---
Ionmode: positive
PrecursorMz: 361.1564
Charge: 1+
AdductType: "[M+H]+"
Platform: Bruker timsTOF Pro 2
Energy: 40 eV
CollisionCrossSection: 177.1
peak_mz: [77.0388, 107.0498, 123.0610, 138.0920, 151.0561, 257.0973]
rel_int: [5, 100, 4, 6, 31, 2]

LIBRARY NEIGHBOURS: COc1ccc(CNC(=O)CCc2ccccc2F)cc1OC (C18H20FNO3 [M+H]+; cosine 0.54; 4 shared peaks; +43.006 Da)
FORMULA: C19H21FN2O4
FRAGMENTS: 151.0561 C9H8FO+, 123.0610 C8H8F+, 77.0388 C6H5+
SMILES: CN(Cc1cccc(O)c1)C(=O)NCCc1cc(F)cc2c1OCOC2
